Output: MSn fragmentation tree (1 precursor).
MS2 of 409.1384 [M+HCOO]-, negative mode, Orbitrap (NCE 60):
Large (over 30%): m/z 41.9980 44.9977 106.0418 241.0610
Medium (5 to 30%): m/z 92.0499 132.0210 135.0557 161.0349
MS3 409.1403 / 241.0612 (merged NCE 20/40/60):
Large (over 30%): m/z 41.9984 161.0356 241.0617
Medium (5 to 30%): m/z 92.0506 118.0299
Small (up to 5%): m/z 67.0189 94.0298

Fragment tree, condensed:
C22H21N2O6-, minus C9H12O3 gives C13H9N2O3-
FORMULA: C21H20N2O4
NAME: N-(2-furylmethyl)-3-{[(4-methoxyphenyl)acetyl]amino}benzamide
SMILES: COc1ccc(CC(=O)Nc2cccc(C(=O)NCc3ccco3)c2)cc1
